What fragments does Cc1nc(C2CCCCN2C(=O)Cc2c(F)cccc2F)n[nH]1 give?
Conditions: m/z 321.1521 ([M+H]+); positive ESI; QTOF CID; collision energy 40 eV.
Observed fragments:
84.0562 89 C3H6N3+
84.0812 82 C5H10N+
96.0564 3
98.0716 5 C4H8N3+
122.0719 7
127.0361 100 C7H5F2+
138.1036 6
150.1033 84
167.1299 42
CCS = 171.1
